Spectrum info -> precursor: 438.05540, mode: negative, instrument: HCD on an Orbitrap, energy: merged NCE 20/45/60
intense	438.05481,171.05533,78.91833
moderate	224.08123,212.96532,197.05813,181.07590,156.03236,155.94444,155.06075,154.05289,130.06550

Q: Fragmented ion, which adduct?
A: [M-H]-
Q: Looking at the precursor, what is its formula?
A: C20H17BrN5O2-
Q: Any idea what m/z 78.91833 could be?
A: Br-
Q: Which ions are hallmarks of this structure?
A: 78.91833 = bromide
Q: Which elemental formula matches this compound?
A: C20H18BrN5O2
Q: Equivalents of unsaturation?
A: 14
Q: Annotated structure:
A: Cc1ccc2[nH]c(-c3nc(CCN(C)C(=O)c4cncc(Br)c4)no3)cc2c1
Q: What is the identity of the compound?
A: 5-BROMO-N-METHYL-N-{2-[5-(5-METHYL-1H-INDOL-2-YL)-1,2,4-OXADIAZOL-3-YL]ETHYL}PYRIDINE-3-CARBOXAMIDE
